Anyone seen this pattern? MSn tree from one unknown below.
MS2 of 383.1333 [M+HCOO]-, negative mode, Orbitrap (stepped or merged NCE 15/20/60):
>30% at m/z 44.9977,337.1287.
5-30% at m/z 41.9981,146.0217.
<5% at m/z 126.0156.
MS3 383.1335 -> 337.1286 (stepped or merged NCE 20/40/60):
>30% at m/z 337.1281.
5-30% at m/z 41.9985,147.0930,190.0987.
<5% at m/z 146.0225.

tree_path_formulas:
C17H18F3N4O3- -(CH2O2)-> C16H16F3N4O-
1. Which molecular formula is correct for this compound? C16H17F3N4O
2. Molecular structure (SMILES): O=C(c1ncccc1C(F)(F)F)N1CCC(Cc2ncc[nH]2)CC1
3. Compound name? 2-{4-[(1H-imidazol-2-yl)methyl]piperidine-1-carbonyl}-3-(trifluoromethyl)pyridine
